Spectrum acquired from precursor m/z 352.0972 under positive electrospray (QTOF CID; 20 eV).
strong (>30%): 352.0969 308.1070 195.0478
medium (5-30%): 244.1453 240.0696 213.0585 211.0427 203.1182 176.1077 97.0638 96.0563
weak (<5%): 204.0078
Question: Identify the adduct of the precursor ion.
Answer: [M+H]+
Question: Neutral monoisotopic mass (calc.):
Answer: 351.0889
Question: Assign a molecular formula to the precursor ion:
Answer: C15H18N3O5S+
Question: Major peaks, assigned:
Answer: 308.1070 C14H18N3O3S+; 213.0585 C10H13O3S+; 195.0478 C10H11O2S+
Question: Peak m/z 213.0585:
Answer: C10H13O3S+
Question: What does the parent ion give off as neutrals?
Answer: CO2 (carbon dioxide) to 308.1070
Question: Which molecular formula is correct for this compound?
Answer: C15H17N3O5S
Question: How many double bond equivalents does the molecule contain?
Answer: 9
Question: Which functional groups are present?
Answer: carboxylic acid; aniline nitrogen; sulfonamide; benzene ring; pyrazole
Question: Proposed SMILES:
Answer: Cn1ncc(NS(=O)(=O)c2ccc3c(c2)CC(C)(C)O3)c1C(=O)O
